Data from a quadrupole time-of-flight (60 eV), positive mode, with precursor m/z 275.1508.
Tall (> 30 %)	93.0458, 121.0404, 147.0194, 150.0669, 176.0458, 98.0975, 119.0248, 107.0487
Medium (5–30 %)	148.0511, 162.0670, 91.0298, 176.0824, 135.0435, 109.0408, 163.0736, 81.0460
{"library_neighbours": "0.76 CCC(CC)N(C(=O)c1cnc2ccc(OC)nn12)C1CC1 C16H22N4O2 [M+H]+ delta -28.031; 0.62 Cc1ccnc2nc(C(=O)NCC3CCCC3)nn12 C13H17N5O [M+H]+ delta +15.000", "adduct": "[M+H]+", "formula": "C14H18N4O2", "smiles": "COc1ccc2ncc(C(=O)N3CCCCCC3)n2n1"}
